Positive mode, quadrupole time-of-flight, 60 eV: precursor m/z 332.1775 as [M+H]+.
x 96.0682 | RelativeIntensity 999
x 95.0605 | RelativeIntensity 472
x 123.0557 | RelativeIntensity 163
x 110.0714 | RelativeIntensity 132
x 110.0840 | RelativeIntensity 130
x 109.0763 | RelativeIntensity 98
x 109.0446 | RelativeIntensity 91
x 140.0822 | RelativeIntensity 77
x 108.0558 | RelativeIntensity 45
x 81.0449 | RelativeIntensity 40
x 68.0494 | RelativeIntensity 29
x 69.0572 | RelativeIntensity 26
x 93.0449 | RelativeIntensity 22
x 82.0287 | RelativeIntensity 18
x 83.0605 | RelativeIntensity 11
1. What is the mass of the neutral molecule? 331.1696
2. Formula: C18H22FN3O2
3. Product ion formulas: 123.0557 C6H7N2O+, 96.0682 C5H8N2+, 95.0605 C5H7N2+
4. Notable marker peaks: 109.0446 = fluorobenzyl
5. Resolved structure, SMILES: O1CCC(CNC(=O)c2c(C)ncn2C)(c2ccc(F)cc2)CC1
